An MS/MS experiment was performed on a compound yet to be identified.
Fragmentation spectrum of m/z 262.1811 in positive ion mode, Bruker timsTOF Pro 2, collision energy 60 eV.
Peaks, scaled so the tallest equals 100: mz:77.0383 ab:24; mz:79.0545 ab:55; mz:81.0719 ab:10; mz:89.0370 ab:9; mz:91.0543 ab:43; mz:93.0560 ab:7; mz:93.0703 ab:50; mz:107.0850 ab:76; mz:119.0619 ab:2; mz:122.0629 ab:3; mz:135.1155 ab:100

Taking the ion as [M+H-H2O]+, the neutral mass is 262.1811 + 17.0033 = 279.1844 Da.
Searched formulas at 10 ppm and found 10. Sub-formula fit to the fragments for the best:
C16H25NO3 +3.4 ppm, 96%
C9H22FN7O2 +8.9 ppm, 88%
C11H23F2N5O -9.6 ppm, 77%
The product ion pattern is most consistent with C16H25NO3 (mass error +3.4 ppm, RDBE 5).
Which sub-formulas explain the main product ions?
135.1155 C10H15+, loss of C6H9NO2
107.0850 C8H11+, loss of C8H13NO2
93.0703 C7H9+, loss of C9H15NO2
93.0560 C6H7N+, loss of C10H17O2
79.0545 C6H7+, loss of C10H17NO2
The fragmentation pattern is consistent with CC(C)C(NC(=O)C12CC3CC(CC(C3)C1)C2)C(=O)O, formula C16H25NO3.
